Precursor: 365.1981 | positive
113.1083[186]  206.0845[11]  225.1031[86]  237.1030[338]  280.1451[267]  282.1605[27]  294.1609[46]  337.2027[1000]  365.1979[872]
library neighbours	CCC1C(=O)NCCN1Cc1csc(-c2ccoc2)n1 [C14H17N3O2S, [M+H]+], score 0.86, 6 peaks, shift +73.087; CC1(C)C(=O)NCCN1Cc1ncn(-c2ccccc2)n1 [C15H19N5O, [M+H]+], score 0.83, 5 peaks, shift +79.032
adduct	[M+H]+
formula	C21H24N4O2
groups	lactam, methoxy, tertiary amine, benzene ring, imidazole
smiles	COc1ccc(-n2c(CN3CCCNC(=O)C3C)nc3ccccc32)cc1
name	4-{[1-(4-methoxyphenyl)-1H-1,3-benzodiazol-2-yl]methyl}-3-methyl-1,4-diazepan-2-one
instrument	Bruker timsTOF Pro 2
collision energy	20 eV
ccs	187.3
